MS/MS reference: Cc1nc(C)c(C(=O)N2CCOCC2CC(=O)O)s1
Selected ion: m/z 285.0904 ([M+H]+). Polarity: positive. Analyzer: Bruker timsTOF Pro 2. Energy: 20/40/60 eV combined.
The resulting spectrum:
141.9965 100
239.0866 91 C11H15N2O2S+
98.9782 13
83.9911 10
84.9753 3
98.0973 3
